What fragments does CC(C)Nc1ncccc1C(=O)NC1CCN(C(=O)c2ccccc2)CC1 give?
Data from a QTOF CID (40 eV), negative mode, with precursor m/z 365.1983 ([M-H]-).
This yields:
93.046 <100> <C5H5N2-> | 119.061 <15> <C7H7N2->
120.045 <14> <C7H6NO-> | 133.077 <3> <C8H9N2->
135.092 <23> <C8H11N2-> | 160.088 <20> <C9H10N3->
173.073 <11> <C10H9N2O-> | 177.104 <2> <C10H13N2O->
178.098 <5> <C9H12N3O-> | 204.113 <4> <C11H14N3O->
232.146 <27> <C13H18N3O-> | 365.201 <48> <C21H25N4O2->
Collision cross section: 198.2
